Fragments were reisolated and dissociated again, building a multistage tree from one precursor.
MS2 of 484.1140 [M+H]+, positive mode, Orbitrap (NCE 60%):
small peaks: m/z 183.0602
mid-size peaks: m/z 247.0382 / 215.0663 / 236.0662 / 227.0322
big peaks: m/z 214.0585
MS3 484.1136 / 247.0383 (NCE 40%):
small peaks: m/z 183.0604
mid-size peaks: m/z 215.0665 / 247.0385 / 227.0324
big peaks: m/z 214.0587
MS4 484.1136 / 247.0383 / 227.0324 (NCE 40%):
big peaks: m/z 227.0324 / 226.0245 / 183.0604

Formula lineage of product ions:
C24H20F2N3O4S+, minus C10H11N3O4 gives C14H9F2S+, minus FH gives C14H8FS+
formula	C24H19F2N3O4S
smiles	O=C1c2c(O)c(=O)ccn2N(C2c3ccccc3SCc3c2ccc(F)c3F)C2COCCN12
name	Baloxavir
